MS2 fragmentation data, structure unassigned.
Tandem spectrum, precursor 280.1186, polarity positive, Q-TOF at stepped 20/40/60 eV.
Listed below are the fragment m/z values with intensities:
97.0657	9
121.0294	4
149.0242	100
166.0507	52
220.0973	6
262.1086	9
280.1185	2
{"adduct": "[M+H]+", "fragments": "166.0507 C8H8NO3+, 149.0242 C8H5O3+, 97.0657 C6H9O+", "formula": "C14H17NO5", "smiles": "CCC(C)(CC(=O)O)NC(=O)c1cccc2c1OCO2"}
